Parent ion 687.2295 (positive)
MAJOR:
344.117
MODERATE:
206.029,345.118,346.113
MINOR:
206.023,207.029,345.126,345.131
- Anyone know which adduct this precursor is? [2M+H]+
- Calculate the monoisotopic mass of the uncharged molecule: 343.1103
- Which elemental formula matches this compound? C16H17N5O2S
- Instrument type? Bruker timsTOF Pro 2
- Collision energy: stepped 20/40/60 eV
- Collision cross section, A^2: 246.7
